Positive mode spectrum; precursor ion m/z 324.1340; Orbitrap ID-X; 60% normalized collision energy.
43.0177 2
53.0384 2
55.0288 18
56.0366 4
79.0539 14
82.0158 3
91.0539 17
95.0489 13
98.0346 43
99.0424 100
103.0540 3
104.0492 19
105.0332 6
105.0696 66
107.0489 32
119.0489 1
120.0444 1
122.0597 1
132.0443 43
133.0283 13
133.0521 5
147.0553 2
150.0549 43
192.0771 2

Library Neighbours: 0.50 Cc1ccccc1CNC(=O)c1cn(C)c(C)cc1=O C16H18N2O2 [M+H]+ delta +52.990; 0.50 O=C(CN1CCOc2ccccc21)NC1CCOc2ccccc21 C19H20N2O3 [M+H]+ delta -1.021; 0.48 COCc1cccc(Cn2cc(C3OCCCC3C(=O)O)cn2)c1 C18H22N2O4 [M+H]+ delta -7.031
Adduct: [M+H]+
Neutral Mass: 323.1270
Formula: C18H17N3O3
Fragments: 105.0696 C8H9+; 99.0424 C3H5N3O+; 98.0346 C3H4N3O+
Groups: amide; benzene ring
Smiles: O=C(CCc1ccccc1)Nc1nnc(COc2ccccc2)o1
